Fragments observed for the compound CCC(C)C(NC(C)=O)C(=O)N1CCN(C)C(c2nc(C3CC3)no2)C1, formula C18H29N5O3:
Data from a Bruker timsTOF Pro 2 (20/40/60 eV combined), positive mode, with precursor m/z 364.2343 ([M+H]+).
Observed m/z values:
over 30%: 99.092 [C5H11N2+] 254.187 [C13H24N3O2+]
5 to 30%: 84.069 [C4H8N2+] 86.097 [C5H12N+] 128.108 [C7H14NO+] 209.140 [C10H17N4O+]
up to 5%: 83.061 [C4H7N2+] 156.103 [C8H14NO2+]
